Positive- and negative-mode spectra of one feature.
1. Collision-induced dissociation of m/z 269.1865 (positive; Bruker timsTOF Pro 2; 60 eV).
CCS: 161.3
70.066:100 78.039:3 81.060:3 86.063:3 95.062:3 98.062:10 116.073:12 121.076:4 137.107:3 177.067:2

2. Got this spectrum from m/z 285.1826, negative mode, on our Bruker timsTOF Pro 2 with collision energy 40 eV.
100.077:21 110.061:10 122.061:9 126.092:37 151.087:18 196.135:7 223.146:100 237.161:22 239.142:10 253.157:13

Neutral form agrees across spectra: 286.1898 from 269.1865 as [M+H-H2O]+, 286.1899 from 285.1826 as [M-H]-.
1. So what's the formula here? C14H26N2O4
2. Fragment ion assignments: from the [M+H-H2O]+ precursor, 137.107 C8H13N2+; 121.076 C7H9N2+; 116.073 C5H10NO2+; 98.062 C5H8NO+; 70.066 C4H8N+
3. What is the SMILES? CC(O)C(CO)NC(=O)C1CCCN1C(=O)C(C)(C)C
